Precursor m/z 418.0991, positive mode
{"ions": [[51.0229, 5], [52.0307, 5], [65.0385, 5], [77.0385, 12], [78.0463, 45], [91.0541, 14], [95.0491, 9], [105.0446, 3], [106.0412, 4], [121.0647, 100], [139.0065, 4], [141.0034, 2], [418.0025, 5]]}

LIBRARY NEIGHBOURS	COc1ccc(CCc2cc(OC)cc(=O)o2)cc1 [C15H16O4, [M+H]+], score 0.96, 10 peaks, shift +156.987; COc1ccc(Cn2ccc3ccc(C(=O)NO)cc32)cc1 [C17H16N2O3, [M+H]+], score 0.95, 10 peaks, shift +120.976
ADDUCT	[M+H]+
CANDIDATE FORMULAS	C20H20ClN3O3S (+1.0 ppm), C16H18F3N5OS2 (+3.2 ppm), C15H20N3O9P (-4.5 ppm); 116 CHNOPSFCl formulas within 5 ppm
FORMULA	C20H20ClN3O3S
GROUPS	imide; methoxy; benzene ring; aryl chloride
SMILES	c1cc(N2C(=O)CC(N(Cc3ccc(OC)cc3)C(=S)NC)C2=O)ccc1Cl
INSTRUMENT	Orbitrap ID-X, MSn scans merged into one pseudo-MS2
COLLISION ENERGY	stepped or merged NCE 20/40/45/60
